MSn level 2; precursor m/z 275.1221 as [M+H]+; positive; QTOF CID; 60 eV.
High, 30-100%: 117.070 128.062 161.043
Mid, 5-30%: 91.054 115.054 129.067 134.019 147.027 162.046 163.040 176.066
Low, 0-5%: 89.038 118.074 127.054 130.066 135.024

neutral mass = 274.1140
precursor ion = C15H19N2OS+
fragments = 117.070 C9H9+, 91.054 C7H7+
diagnostic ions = 91.054 = benzyl/tropylium
formula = C15H18N2OS
rdbe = 8
groups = amide; benzene ring; thiazole
smiles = n1c(-c2ccc(C(C)C)cc2)csc1CC(=O)NC
